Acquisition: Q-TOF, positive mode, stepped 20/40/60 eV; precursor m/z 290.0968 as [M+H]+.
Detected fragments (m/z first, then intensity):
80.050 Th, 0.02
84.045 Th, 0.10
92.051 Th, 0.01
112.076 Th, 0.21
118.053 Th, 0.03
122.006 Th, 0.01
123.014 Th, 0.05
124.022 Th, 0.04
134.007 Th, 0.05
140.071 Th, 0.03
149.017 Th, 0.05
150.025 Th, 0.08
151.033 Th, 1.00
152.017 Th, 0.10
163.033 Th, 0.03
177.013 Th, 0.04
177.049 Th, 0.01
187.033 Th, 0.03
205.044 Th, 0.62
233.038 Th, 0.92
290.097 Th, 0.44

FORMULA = C14H15N3O2S
SMILES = CCN1CC(C(=O)Nc2ccc3scnc3c2)CC1=O
NAME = N-(1,3-benzothiazol-5-yl)-1-ethyl-5-oxopyrrolidine-3-carboxamide
